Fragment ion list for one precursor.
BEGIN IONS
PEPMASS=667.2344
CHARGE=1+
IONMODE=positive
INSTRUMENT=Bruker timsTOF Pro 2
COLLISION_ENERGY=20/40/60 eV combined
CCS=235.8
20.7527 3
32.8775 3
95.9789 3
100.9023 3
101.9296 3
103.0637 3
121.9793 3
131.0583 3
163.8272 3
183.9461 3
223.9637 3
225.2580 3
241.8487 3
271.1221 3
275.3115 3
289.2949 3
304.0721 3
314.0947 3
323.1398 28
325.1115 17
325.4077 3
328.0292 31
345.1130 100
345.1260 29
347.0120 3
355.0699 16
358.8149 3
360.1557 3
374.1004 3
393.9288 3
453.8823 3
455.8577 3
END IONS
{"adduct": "[2M+Na]+", "formula": "C15H16F2N4O2", "smiles": "CC(=O)Nc1cc(C(=O)Nc2cnn(C)c2C(F)F)ccc1C"}
